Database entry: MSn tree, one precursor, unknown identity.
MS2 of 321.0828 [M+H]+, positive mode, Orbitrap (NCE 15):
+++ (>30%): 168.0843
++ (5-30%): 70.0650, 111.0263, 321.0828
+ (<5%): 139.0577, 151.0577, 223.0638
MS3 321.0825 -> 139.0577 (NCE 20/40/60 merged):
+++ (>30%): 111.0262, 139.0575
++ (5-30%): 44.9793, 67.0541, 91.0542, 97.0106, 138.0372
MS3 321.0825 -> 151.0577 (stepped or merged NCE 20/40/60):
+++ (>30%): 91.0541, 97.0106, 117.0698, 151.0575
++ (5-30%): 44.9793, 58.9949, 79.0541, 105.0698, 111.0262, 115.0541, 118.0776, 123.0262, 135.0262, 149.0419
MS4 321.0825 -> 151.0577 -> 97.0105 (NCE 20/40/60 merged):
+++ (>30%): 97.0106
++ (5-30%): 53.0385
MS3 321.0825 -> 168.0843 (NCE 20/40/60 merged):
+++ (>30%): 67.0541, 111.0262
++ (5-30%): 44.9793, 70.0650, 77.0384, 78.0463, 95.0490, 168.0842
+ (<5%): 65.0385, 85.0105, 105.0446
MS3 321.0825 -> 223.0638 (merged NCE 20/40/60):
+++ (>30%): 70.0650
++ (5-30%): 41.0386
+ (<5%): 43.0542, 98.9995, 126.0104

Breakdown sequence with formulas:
C16H18ClN2OS+ -(C7H7ClN2O)-> C9H11S+ -(C4H6)-> C5H5S+
C16H18ClN2OS+ -(C7H4ClNO)-> C9H14NS+
C16H18ClN2OS+ -(C5H6S)-> C11H12ClN2O+
Question: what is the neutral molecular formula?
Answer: C16H17ClN2OS
Question: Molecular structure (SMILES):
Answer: O=C(Nc1ccccc1Cl)N(CCc1cccs1)C1CC1
